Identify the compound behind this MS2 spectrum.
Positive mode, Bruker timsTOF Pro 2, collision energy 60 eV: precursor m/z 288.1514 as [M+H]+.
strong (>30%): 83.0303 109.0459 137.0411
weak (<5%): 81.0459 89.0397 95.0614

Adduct [M+H]+ -> M = 288.1514 - 1.0073 = 287.1441 Da
Searched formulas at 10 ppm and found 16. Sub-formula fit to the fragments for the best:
C13H19F2N3O2 -1.4 ppm, 100%
C16H18FN3O +2.6 ppm, 100%
C14H23FNO2P -3.2 ppm, 100%
C10H20F3N3O3 -5.4 ppm, 100%
C11H24F2NO3P -7.2 ppm, 100%
Coverage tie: C16H18FN3O and C13H19F2N3O2. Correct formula C16H18FN3O, mass error +2.6 ppm, RDBE 9.
Here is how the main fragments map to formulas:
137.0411 C8H6FO+, loss of C8H13N3
109.0459 C7H6F+, loss of C9H13N3O; fluorobenzyl
Possible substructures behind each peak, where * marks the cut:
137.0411 *C(=O)c1cc(C)ccc1F
109.0459 *c1cc(C)ccc1F
Answer: 1-(2-fluoro-5-methylbenzoyl)-4-(1H-pyrazol-4-yl)piperidine; C16H18FN3O; c1c(C)ccc(F)c1C(=O)N1CCC(c2cn[nH]c2)CC1
